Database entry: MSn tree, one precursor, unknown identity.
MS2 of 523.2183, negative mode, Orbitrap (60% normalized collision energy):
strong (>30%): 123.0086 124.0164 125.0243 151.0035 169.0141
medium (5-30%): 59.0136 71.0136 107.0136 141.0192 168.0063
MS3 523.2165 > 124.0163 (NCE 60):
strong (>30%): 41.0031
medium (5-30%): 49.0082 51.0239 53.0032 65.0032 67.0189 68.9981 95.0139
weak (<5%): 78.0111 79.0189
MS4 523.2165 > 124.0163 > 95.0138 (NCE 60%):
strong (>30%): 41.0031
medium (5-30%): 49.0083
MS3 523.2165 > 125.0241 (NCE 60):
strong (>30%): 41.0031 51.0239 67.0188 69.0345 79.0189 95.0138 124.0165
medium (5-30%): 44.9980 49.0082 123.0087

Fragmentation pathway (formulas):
C26H35O11- -(C20H31O8)-> C6H4O3- -(CHO)-> C5H3O2-
C26H35O11- -(C20H30O8)-> C6H5O3-
1. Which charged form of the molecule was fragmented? [M-H]-
2. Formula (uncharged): C26H36O11
3. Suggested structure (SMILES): CC1=CC(=O)CC(C)(C)C1CCC(C)OC1OC(COC(=O)c2cc(O)c(O)c(O)c2)C(O)C(O)C1O
